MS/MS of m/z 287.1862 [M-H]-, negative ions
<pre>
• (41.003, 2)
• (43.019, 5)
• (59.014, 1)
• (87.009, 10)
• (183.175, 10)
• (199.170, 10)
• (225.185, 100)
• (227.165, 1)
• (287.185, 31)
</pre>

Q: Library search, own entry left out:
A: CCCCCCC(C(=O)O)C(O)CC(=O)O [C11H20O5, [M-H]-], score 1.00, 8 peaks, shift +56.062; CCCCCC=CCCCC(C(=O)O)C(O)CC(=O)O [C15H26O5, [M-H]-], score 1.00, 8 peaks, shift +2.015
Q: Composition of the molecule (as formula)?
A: C15H28O5
Q: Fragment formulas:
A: 225.185 C14H25O2-; 183.175 C12H23O-; 87.009 C3H3O3-
Q: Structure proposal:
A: C(CCCCCCCCCC)(C(=O)O)C(O)CC(=O)O
Q: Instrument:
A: Orbitrap ID-X
Q: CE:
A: 20% (normalized)
